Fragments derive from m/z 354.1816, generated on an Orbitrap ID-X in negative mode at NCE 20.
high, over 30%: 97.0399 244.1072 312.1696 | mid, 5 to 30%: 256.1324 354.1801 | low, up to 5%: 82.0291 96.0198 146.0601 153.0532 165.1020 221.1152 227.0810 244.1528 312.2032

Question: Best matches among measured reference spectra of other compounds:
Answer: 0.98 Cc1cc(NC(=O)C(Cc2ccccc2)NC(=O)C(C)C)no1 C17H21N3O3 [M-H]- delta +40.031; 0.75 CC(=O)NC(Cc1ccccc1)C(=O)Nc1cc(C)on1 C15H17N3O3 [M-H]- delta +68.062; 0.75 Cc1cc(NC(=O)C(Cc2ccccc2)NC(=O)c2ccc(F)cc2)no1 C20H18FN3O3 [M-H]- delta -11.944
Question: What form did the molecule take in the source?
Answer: [M-H]-
Question: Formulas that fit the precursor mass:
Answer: C12H29N5O5S (-0.2 ppm), C17H29ClF3NO (-0.3 ppm), C20H25N3O3 (-2.0 ppm), C13H22FN9O2 (+2.3 ppm), C14H30ClN3O5 (+4.2 ppm); 22 CHNOPSFCl formulas within 5 ppm
Question: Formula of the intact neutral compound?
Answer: C20H25N3O3
Question: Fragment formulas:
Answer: 312.1696 C18H22N3O2-, 256.1324 C16H18NO2-, 244.1072 C13H14N3O2-, 153.0532 C6H7N3O2-, 97.0399 C4H5N2O-
Question: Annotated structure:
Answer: Cc1cc(NC(=O)C(Cc2ccccc2)NC(=O)C2CCCCC2)no1
